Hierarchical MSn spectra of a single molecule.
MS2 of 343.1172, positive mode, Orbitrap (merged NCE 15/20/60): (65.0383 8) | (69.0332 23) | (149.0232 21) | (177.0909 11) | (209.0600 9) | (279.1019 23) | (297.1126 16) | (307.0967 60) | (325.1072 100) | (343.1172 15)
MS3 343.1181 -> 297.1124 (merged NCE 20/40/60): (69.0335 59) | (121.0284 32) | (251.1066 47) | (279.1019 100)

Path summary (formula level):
C19H19O6+ -(CH2O2)-> C18H17O4+
Adduct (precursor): [M+H-H2O]+
Which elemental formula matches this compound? C19H20O7
Ontology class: Benzenoids / Tetralins
Structure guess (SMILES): CC1CC(=O)C2C(O)(C1)CC(O)C13OC21C(=O)c1cccc(O)c1C3O
